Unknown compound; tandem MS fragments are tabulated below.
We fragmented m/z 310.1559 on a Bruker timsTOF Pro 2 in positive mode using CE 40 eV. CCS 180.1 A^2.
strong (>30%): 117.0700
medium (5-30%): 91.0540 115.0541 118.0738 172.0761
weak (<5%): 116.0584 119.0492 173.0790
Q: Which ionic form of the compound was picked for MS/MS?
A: [M+H]+
Q: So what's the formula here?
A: C18H19N3O2
Q: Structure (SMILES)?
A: OC1CCc2cnn(Cc3ncc(-c4ccc(C)cc4)o3)c2C1
